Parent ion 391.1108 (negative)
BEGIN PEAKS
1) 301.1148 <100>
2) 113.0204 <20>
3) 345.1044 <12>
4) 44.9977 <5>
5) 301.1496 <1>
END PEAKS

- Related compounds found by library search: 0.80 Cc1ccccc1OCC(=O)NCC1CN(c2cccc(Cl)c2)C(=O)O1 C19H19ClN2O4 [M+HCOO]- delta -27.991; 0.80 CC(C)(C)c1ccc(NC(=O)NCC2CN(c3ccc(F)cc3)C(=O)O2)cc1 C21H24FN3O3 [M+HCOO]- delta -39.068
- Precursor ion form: [M+HCOO]-
- What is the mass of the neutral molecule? 346.1129
- Which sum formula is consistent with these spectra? C18H16F2N2O3
- Key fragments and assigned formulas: 345.1044 C18H15F2N2O3-, 301.1148 C17H15F2N2O-, 44.9977 CHO2-
- Which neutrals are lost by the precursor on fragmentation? CH2O2 (formic acid from the adduct) to 345.1044
- Output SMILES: O=C(NCC1CN(c2ccc(C)cc2)C(=O)O1)c1c(F)cccc1F
- MS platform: Orbitrap ID-X
- Energy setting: NCE 15%
